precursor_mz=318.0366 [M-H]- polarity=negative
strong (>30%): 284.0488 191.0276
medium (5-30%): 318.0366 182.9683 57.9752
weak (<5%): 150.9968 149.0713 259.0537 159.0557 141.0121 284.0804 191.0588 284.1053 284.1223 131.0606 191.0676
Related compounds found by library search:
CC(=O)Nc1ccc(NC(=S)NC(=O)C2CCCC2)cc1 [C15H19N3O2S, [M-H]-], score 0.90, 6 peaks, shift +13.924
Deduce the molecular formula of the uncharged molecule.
C14H13N3O2S2
Label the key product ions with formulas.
191.0276 C9H7N2OS-; 182.9683 C6H3N2OS2-; 149.0713 C8H9N2O-; 57.9752 CNS-
Ring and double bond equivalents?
10
Identify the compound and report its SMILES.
Cc1cccc(C(=O)NNC(=S)NC(=O)c2cccs2)c1
MS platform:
Orbitrap ID-X
Collision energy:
NCE 15%
